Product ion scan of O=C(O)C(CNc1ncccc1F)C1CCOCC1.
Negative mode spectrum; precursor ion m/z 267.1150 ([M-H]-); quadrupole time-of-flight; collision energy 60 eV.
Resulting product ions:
64.018 56
91.030 440
111.037 999
Ion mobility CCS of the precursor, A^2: 163.8
